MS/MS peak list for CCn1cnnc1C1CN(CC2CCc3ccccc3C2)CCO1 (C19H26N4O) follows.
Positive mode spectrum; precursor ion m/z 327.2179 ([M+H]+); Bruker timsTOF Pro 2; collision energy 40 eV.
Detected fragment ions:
(72.044, 7)
(86.060, 14)
(91.054, 10)
(98.071, 14)
(100.076, 72)
(117.070, 29)
(124.087, 17)
(130.078, 7)
(143.086, 13)
(145.102, 100)
(154.098, 8)
(183.125, 20)
(216.139, 32)
(327.218, 23)
Collision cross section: 178.1
